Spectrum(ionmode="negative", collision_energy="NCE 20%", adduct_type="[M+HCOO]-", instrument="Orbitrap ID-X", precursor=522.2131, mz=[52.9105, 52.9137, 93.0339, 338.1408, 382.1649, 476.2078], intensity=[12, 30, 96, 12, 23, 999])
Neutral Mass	477.2151
Formula	C28H31NO6
Precursor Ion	C29H32NO8-
Fragments	476.2078 C28H30NO6-; 93.0339 C6H5O-
Neutral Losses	CH2O2 (formic acid from the adduct) to 476.2078
Rdbe	14
Smiles	COc1ccc(C2C(C(=O)OCCOc3ccccc3)=C(C)NC3=C2C(=O)CC(C)(C)C3)cc1O
